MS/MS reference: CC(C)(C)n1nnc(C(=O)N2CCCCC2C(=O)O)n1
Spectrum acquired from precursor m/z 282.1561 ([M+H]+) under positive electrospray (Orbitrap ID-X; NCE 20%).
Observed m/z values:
57.0699 = 14 <C4H9+>
128.0707 = 23 <C6H10NO2+>
152.0820 = 10
156.0656 = 3 <C7H10NO3+>
170.0928 = 3
180.0882 = 59 <C7H10N5O+>
198.0876 = 7
208.0833 = 15 <C8H10N5O2+>
226.0938 = 100 <C8H12N5O3+>
